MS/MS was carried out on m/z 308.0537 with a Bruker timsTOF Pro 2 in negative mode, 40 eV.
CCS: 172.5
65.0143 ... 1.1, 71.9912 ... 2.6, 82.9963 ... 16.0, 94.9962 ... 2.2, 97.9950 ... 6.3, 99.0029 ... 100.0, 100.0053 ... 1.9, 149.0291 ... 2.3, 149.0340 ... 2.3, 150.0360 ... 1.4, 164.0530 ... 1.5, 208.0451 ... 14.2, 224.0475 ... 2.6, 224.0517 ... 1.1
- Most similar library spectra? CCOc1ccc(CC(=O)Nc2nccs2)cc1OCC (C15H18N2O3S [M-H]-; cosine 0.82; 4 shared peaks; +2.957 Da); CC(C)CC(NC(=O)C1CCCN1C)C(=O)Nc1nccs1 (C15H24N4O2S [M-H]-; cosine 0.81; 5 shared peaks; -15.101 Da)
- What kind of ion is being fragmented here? [M-H]-
- Possible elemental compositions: C13H15N3O2S2 (+1.3 ppm), C13H9F6NO (+6.9 ppm), C15H13F2NO2S (-8.2 ppm); 66 CHNOPSFCl formulas within 10 ppm
- Formula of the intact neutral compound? C13H15N3O2S2
- MS2 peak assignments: 208.0451 C10H10NO2S-, 99.0029 C3H3N2S-, 82.9963 C4H3S-
- Which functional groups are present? amide, thiophene, thiazole
- Translate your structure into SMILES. CC(C)C(NC(=O)c1cccs1)C(=O)Nc1nccs1
